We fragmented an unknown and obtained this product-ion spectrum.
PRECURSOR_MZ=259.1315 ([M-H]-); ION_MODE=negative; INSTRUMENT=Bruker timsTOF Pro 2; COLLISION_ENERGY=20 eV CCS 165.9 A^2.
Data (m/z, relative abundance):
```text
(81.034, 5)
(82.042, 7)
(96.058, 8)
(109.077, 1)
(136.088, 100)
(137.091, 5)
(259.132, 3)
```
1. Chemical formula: C12H16N6O
2. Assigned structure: c1cc(NC(=O)Nc2ccn(C)n2)n(CC2CC2)n1
3. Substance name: 1-[1-(cyclopropylmethyl)-1H-pyrazol-5-yl]-3-(1-methyl-1H-pyrazol-3-yl)urea
